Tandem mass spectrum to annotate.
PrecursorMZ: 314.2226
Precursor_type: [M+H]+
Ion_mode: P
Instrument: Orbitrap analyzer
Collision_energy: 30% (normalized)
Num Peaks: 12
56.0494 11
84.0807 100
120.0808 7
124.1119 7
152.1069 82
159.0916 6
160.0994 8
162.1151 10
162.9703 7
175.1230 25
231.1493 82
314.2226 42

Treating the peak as [M+H]+ leaves a neutral of 314.2226 - 1.0073 = 313.2153 Da.
Got 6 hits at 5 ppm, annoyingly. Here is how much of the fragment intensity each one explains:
C19H27N3O -0.3 ppm, 98%
C9H25F2N9O +1.0 ppm, 68%
C16H28FN3O2 -3.9 ppm, 63%
Fragment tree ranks C19H27N3O first (-0.3 ppm, RDBE 8).
My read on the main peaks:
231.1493 C14H19N2O+, loss of C5H9N
175.1230 C11H15N2+, loss of C8H13NO
152.1069 C9H14NO+, loss of C10H14N2
84.0807 C5H10N+, loss of C14H18N2O; tetrahydropyridinium (piperidine type)
56.0494 C3H6N+, loss of C16H22N2O
For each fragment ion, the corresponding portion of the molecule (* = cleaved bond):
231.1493 *OCC#CCN1CCN(c2ccccc2)CC1
175.1230 *CN1CCN(c2ccccc2)CC1
152.1069 *CC#CCOC1CCNCC1
84.0807 *C1CCNCC1
Match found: C19H27N3O / C(#CCN1CCN(c2ccccc2)CC1)COC1CCNCC1
